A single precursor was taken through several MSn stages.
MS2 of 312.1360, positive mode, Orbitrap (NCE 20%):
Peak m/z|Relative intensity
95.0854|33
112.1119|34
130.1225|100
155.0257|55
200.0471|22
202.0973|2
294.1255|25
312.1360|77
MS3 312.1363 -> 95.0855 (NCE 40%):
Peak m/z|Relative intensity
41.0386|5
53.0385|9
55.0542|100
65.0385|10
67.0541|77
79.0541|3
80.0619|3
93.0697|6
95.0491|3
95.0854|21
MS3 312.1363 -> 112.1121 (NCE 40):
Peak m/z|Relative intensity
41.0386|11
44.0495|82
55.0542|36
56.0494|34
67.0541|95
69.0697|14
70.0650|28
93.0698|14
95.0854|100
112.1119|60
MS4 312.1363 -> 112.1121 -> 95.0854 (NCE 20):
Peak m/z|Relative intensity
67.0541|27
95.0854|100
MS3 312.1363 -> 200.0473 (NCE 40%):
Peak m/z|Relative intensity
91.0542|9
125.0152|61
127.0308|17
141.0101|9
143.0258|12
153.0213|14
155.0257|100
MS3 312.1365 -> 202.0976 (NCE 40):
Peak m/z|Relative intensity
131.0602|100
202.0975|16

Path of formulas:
C16H23ClNO3+ -(C9H12ClNO3)-> C7H11+
C16H23ClNO3+ -(C9H9ClO3)-> C7H14N+ -(H3N)-> C7H11+
C16H23ClNO3+ -(C7H12O)-> C9H11ClNO2+
C16H23ClNO3+ -(C3H9ClNO)-> C13H14O2+
Q: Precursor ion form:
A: [M+H]+
Q: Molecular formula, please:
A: C16H22ClNO3
Q: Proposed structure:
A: COc1ccc(Cl)cc1CC(=O)NC1CCCCC1CO
